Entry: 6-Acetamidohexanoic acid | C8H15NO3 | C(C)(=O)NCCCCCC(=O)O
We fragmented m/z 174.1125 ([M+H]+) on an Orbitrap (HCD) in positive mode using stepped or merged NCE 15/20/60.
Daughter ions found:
# ProductMz	rel_int
114.0912	999
69.0697	88
79.0541	79
44.0130	40
96.0806	39
41.0385	37
55.0541	28
43.0178	24
